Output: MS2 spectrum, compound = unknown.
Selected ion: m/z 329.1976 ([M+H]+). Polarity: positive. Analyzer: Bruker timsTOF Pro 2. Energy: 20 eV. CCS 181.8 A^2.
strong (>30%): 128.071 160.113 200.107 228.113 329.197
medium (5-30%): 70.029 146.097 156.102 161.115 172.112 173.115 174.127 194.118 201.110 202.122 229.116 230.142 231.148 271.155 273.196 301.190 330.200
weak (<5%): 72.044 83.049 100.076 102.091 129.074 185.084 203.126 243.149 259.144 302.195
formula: C18H24N4O2
smiles: Cc1ccc(-n2nnc(C(=O)N3CCOC(C)C3)c2C(C)C)cc1
